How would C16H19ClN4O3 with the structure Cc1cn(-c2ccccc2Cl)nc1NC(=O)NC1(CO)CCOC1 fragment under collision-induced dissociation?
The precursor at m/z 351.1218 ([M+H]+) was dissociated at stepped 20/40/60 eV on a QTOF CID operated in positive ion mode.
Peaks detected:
big peaks [30-100%]: 234.0436, 351.1221. mid-size peaks [5-30%]: 118.0870, 130.0658, 131.0735, 155.0611, 164.0268, 191.0374, 208.0643, 251.0698, 252.0553, 333.1127. small peaks [0-5%]: 83.0501, 101.0606, 111.0005, 132.0695, 138.0111, 145.0766, 206.0485.
Ion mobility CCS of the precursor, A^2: 181.6
